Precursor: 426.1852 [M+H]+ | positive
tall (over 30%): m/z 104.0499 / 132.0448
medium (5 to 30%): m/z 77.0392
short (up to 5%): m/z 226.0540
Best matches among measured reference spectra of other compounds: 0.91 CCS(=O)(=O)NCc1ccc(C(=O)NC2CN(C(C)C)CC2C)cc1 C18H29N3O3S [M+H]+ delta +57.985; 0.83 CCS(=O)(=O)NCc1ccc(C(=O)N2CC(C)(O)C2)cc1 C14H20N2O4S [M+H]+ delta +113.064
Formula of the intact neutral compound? C23H27N3O3S
Signature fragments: 77.0392 = phenyl
Best-matching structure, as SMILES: CCS(=O)(=O)NCc1ccc(C(=O)N2CCC(c3cc4ccccc4[nH]3)CC2)cc1
Instrument: Bruker timsTOF Pro 2
CE: 60 eV
CCS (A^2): 197.4
